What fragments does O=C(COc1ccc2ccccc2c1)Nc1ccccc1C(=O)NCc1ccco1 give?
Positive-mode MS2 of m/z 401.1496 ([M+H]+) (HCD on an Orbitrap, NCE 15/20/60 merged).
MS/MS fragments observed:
304.097|100; 81.033|22; 161.047|18; 144.057|17; 286.086|15; 157.065|12; 258.091|12; 98.060|11; 129.070|6; 133.052|6; 230.096|5; 120.044|4
